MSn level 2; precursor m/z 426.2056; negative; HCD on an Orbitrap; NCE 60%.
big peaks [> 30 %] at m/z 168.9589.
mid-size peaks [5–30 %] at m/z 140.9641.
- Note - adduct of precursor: [M+Cl]-
- Best-fit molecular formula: C22H33NO5
- Ion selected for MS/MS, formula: C22H33ClNO5-
